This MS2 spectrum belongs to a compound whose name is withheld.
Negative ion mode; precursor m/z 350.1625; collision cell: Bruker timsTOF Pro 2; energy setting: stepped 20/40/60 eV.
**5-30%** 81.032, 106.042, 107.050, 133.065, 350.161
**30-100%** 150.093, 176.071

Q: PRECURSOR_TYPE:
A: [M-H]-
Q: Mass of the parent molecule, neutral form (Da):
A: 351.1695
Q: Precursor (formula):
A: C19H20N5O2-
Q: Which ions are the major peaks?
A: 176.071 C10H10NO2-; 150.093 C9H12NO-; 133.065 C9H9O-
Q: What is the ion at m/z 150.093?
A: C9H12NO-
Q: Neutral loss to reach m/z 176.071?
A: C9H10N4
Q: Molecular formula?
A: C19H21N5O2
Q: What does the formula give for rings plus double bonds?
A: 12
Q: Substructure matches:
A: phenol, urea, benzene ring, pyridine, pyrazole
Q: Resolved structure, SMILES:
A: CC(Cc1cccc(O)c1)NC(=O)Nc1ccn(Cc2ccccn2)n1
